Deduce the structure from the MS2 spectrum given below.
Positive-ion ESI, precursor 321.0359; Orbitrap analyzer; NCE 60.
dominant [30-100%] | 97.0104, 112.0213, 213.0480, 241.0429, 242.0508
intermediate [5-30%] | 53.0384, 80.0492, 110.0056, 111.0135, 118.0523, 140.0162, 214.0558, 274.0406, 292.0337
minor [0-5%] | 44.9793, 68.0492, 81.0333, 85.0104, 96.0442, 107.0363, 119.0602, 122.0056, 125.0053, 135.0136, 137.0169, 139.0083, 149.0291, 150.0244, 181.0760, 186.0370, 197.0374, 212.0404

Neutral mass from [M+H]+: 321.0359 - 1.0073 = 320.0286 Da.
Tolerance 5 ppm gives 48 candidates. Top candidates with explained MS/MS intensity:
C14H12N2O3S2 -1.0 ppm, 100%
C8H11F3N2O6S -1.2 ppm, 92%
C7H15ClFN4O3PS +3.5 ppm, 96%
Best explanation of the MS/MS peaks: C14H12N2O3S2 (-1.0 ppm, RDBE 10).
Assign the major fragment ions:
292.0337 C13H12N2O2S2+, loss of CHO
242.0508 C13H10N2OS+, loss of CH3O2S
241.0429 C13H9N2OS+, loss of CH4O2S
214.0558 C12H10N2S+, loss of C2H3O3S
213.0480 C12H9N2S+, loss of C2H4O3S
140.0162 C6H6NOS+, loss of C8H7NO2S
112.0213 C5H6NS+, loss of C9H7NO3S
111.0135 C5H5NS+, loss of C9H8NO3S
97.0104 C5H5S+, loss of C9H8N2O3S
This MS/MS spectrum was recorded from CS(=O)(=O)c1ccc(Nc2nc(-c3ccoc3)cs2)cc1, which has the formula C14H12N2O3S2.
